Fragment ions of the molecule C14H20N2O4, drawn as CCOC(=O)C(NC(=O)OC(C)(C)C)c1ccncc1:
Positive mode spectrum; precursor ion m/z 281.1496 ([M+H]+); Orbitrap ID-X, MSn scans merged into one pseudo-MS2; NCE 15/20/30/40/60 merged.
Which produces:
strong (>30%): 80.0493 105.0446 107.0602 161.0345 179.0452
medium (5-30%): 51.0229 53.0385 78.0337 151.0502 225.0872
weak (<5%): 135.0552 281.1499
